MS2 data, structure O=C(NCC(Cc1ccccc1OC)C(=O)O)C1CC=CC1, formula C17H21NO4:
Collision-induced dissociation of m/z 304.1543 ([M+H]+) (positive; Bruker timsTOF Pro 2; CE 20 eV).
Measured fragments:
strong (>30%): 175.076 192.103 286.145
medium (5-30%): 112.076 147.081 163.076
weak (<5%): 210.113 258.149
